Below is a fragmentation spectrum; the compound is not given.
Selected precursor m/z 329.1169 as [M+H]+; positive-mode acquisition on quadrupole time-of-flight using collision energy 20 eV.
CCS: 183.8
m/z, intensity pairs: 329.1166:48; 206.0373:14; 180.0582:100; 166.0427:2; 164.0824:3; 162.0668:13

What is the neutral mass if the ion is [M+H]+? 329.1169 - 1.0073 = 328.1096 Da.
Accurate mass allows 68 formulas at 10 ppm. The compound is C17H17ClN4O (+1.6 ppm, 11 rings plus double bonds).
Peak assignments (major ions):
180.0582 C10H11ClN+, loss of C7H7N3O
162.0668 C8H8N3O+, loss of C9H10ClN
Structure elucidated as Cn1cc(-c2cc(CN3CCc4c(Cl)cccc4C3)on2)cn1; its formula is C17H17ClN4O.
